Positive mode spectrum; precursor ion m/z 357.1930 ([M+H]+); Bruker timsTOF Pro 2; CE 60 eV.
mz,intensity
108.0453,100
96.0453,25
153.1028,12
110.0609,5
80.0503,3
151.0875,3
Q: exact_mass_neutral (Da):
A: 356.1848
Q: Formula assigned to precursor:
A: C19H25N4O3+
Q: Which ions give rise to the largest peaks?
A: 153.1028 C8H13N2O+, 108.0453 C6H6NO+, 96.0453 C5H6NO+
Q: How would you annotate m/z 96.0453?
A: C5H6NO+
Q: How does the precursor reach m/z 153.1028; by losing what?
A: C11H12N2O2
Q: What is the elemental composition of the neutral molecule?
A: C19H24N4O3
Q: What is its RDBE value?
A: 10
Q: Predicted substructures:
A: amide; tertiary amine; pyridine; pyrrolidine
Q: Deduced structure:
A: CN(C)Cc1cc(OC2CCN(C(=O)c3cccc(=O)n3C)C2)ccn1
